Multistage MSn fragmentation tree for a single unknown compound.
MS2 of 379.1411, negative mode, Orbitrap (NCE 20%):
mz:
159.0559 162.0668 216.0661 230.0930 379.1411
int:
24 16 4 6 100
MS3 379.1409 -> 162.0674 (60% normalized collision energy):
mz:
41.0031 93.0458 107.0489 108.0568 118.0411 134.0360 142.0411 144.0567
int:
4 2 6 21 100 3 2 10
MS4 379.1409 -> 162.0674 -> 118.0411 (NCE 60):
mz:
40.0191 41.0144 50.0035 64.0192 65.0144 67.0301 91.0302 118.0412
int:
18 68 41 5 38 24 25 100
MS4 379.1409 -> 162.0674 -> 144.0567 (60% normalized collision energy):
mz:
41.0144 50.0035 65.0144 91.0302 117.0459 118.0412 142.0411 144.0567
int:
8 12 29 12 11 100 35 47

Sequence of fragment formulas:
C20H19N4O4- -(C12H11NO3)-> C8H8N3O- -(C2H4O)-> C6H4N3-
C20H19N4O4- -(C12H11NO3)-> C8H8N3O- -(H2O)-> C8H6N3-
{"adduct": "[M-H]-", "formula": "C20H20N4O4", "smiles": "COc1ccccc1N1CC(C(=O)N2CCC(=O)Nc3ccncc32)CC1=O"}
